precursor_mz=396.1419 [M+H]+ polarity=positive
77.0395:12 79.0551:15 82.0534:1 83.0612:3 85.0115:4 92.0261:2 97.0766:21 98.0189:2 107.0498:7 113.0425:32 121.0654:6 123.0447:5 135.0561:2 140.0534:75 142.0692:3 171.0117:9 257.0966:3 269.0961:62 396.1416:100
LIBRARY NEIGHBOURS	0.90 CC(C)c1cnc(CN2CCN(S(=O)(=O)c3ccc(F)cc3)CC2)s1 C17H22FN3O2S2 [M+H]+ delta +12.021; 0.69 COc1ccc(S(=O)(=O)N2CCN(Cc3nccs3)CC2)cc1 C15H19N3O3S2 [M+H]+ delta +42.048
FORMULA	C18H25N3O3S2
FRAGMENTS	269.0961 C12H17N2O3S+, 140.0534 C7H10NS+, 97.0766 C5H9N2+, 79.0551 C6H7+, 77.0395 C6H5+
SMILES	COc1ccc(S(=O)(=O)N2CCN(Cc3ncc(C(C)C)s3)CC2)cc1
INSTRUMENT	Bruker timsTOF Pro 2
COLLISION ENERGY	20/40/60 eV combined
CCS	195.5
